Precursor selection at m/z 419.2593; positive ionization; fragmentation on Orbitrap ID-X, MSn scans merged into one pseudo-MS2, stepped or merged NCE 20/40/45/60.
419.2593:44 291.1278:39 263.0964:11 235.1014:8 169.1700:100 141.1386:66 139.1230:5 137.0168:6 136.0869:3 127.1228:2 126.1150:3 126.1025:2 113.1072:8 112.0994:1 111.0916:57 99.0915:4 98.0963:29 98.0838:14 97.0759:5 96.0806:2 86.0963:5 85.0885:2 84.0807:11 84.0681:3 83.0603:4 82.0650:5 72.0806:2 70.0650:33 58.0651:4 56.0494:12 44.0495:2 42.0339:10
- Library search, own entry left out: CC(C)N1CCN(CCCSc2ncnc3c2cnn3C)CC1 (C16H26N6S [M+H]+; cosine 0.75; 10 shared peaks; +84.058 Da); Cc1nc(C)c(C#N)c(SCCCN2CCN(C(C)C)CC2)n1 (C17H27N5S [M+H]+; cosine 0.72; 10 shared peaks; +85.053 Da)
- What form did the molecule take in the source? [M+H]+
- Assigned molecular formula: C21H34N6OS
- Main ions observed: 291.1278 C14H19N4OS+; 169.1700 C10H21N2+; 141.1386 C8H17N2+; 111.0916 C6H11N2+; 98.0963 C6H12N+; 98.0838 C5H10N2+; 70.0650 C4H8N+; 56.0494 C3H6N+
- Best-matching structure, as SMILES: CC(C)N1CCN(CCCN2CCN(Cc3nc(-c4cccs4)no3)CC2)CC1
